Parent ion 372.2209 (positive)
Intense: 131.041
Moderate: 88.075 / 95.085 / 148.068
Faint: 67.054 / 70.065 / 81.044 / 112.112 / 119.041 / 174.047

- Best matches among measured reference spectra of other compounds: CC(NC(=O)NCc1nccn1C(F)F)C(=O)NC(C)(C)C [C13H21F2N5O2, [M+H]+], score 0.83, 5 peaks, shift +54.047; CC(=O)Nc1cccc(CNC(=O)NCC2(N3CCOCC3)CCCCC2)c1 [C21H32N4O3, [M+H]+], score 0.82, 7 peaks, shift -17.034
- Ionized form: [M+H]+
- Which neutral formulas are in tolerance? C17H27F2N5O2 (+0.9 ppm), C20H29N5S (-2.0 ppm), C20H26FN5O (+4.0 ppm), C16H31F2NO6 (+4.5 ppm); 19 CHNOPSFCl formulas within 5 ppm
- Which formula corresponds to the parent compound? C17H27F2N5O2
- Interpreted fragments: 148.068 C5H8F2N3+, 131.041 C5H5F2N2+, 95.085 C7H11+, 88.075 C4H10NO+, 81.044 C4H5N2+
- Which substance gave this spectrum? 3-{[1-(difluoromethyl)-1H-imidazol-2-yl]methyl}-1-{[1-(morpholin-4-yl)cyclohexyl]methyl}urea
- Which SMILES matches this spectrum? O=C(NCc1nccn1C(F)F)NCC1(N2CCOCC2)CCCCC1
- MS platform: Orbitrap ID-X
- Which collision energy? 60% (normalized)
